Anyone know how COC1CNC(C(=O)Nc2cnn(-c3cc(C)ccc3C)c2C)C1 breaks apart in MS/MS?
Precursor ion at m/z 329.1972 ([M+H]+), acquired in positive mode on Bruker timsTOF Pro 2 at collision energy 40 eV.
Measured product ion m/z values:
high, > 30 %: 100.0765 [C5H10NO+]	202.1348 [C12H16N3+]	185.1083 [C12H13N2+]	158.0971 | mid, 5–30 %: 170.0835 [C11H10N2+]	146.0982	132.0792	187.1110	144.0817	199.1259	157.0836	68.0501 [C4H6N+]	175.1249 | low, ≤ 5 %: 176.1203	131.0722	81.0462 [C4H5N2+]
Collision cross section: 191.0
